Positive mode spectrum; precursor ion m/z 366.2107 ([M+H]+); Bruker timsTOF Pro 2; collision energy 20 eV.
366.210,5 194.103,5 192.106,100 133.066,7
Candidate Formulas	C20H31NO3S (+2.6 ppm), C16H31NO8 (-4.2 ppm), C15H29F2N5OS (-7.3 ppm); 33 CHNOPSFCl formulas within 10 ppm
Formula	C20H31NO3S
Fragments	192.106 C8H18NO2S+, 133.066 C9H9O+
Groups	amide; sulfone; benzene ring
Smiles	CC(C)c1ccc(CCC(=O)N(C)C2CCCCC2S(C)(=O)=O)cc1
